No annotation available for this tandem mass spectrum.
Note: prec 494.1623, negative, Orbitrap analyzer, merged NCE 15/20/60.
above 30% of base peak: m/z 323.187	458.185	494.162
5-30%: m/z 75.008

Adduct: [M+Cl]-. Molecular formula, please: C22H29N5O4S. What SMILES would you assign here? CCNC(=O)Nc1ccc(-c2nc(N3CCOCC3C)c3c(n2)C(C)(C)S(=O)(=O)C3)cc1.
